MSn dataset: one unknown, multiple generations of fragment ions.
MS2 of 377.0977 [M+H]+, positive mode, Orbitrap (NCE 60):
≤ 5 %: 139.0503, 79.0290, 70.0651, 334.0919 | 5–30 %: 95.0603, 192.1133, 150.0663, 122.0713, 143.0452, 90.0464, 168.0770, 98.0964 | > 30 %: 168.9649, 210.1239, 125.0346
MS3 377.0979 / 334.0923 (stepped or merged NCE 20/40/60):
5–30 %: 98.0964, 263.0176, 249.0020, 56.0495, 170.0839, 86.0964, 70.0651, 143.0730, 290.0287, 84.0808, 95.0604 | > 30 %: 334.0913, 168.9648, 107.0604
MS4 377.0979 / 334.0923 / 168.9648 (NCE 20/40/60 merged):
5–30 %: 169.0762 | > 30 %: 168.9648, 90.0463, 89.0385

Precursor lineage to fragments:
C17H22BrN4O+, minus CHNO gives C16H21BrN3+, minus C9H15N3 gives C7H6Br+
{"formula": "C17H21BrN4O", "name": "N-[(4-BROMOPHENYL)METHYL]-7-PROPYL-5H,6H,7H,8H-IMIDAZO[1,2-A]PYRAZINE-2-CARBOXAMIDE", "smiles": "O=C(NCc1ccc(Br)cc1)c1cn2c(n1)CN(CCC)CC2"}
